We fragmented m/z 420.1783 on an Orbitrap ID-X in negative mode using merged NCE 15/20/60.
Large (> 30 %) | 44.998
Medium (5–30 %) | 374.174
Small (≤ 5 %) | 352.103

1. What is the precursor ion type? [M+HCOO]-
2. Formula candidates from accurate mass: C12H22F5N7O (-1.3 ppm), C20H21N7O (-1.8 ppm), C16H32ClF2NO2S (-2.5 ppm), C14H26ClF4N5 (-3.2 ppm), C16H29ClF3NO3 (+3.4 ppm); 35 CHNOPSFCl formulas within 5 ppm
3. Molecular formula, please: C20H21N7O
4. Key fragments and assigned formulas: 374.174 C20H20N7O-
